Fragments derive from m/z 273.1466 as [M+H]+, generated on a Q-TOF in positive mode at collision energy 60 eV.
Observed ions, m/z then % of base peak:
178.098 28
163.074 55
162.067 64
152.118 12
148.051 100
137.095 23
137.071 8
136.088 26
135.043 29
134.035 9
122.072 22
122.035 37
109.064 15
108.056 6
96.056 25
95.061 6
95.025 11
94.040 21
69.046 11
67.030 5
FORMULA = C13H16N6O
SMILES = C(C)(C)(C)c1ncc(NC(=O)c2nccnc2N)cn1
